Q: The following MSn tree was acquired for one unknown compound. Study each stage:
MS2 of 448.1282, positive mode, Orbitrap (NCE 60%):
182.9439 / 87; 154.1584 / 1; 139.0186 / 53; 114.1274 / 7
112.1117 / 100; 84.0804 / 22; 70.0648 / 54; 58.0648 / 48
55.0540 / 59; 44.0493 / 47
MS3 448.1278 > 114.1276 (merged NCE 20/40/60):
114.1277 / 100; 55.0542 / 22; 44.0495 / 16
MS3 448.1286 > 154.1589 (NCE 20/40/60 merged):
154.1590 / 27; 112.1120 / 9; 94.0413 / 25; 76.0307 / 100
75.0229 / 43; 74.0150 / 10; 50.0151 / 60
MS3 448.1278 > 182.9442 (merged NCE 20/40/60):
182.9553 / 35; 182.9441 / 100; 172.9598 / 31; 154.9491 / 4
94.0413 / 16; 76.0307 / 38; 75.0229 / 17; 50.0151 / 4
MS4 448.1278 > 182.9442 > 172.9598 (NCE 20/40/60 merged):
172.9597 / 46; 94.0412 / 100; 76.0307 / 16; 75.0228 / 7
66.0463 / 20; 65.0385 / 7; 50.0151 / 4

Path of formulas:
C23H28BrFNO2+ -(C16H12BrFO2)-> C7H16N+
C23H28BrFNO2+ -(C13H8BrFO2)-> C10H20N+
C23H28BrFNO2+ -(C16H24FNO)-> C7H4BrO+
Adduct: [M+H]+
Formula: C23H27BrFNO2
Smiles: C=CCN(C)CCCCCCOc1ccc(C(=O)c2ccc(Br)cc2)c(F)c1
Name: Ro 48-8071
